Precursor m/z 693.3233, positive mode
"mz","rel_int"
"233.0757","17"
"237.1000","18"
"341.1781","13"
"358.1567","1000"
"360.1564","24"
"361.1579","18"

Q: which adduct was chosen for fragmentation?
[2M+Na]+
Determine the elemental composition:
C17H25N3O2S
Formula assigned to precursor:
C34H50N6NaO4S2+
Annotated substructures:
amide, thioether, pyridine, pyrrolidine
Structural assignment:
CCN(CC)C(=O)c1cccnc1SC(C)C(=O)N1CCCC1
Proposed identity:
N,N-diethyl-2-{[1-oxo-1-(pyrrolidin-1-yl)propan-2-yl]sulfanyl}pyridine-3-carboxamide
MS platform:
Bruker timsTOF Pro 2
CE:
stepped 20/40/60 eV
Collision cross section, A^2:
254.3
